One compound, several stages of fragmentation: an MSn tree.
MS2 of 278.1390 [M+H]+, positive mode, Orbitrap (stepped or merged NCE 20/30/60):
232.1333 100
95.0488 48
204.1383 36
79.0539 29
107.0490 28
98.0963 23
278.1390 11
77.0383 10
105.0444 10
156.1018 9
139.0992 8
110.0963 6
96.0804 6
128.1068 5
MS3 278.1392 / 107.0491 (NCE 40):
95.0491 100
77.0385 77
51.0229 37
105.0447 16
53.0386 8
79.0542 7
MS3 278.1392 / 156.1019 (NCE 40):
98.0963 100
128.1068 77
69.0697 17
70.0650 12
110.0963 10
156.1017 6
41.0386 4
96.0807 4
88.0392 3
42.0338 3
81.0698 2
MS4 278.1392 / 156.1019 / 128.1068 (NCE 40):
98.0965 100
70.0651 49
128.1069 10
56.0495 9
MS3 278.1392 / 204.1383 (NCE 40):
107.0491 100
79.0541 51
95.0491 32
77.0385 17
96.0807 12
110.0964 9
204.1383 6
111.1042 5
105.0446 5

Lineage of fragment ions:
C15H20NO4+, minus C8H13NO3 gives C7H7O+
C15H20NO4+, minus C7H6O2 gives C8H14NO2+, minus CO gives C7H14NO+
C15H20NO4+, minus C2H2O3 gives C13H18NO+
Formula:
C15H19NO4
Which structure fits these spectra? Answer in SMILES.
CC1CCCN(C(=O)COc2ccccc2)C1C(=O)O
